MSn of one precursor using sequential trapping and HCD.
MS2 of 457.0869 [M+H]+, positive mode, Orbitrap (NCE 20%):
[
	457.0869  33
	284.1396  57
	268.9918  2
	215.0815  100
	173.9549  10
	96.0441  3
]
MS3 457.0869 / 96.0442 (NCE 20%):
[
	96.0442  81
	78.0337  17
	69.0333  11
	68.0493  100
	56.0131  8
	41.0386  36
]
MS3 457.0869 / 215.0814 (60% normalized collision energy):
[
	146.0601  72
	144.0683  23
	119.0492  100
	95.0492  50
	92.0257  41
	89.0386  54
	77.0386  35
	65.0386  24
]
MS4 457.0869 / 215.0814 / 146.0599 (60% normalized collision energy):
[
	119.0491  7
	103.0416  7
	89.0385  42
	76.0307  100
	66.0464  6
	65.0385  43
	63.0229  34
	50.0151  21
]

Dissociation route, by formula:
C21H22BrN4O3+, minus C16H16BrN3O2 gives C5H6NO+
C21H22BrN4O3+, minus C9H11BrN2O gives C12H11N2O2+, minus C3H3NO gives C9H8NO+
1. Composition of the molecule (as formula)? C21H21BrN4O3
2. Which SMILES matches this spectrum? C1CC(Oc2ncccc2Br)CN1C(=O)c1cc(-c2cccc(OC)c2)nn1C
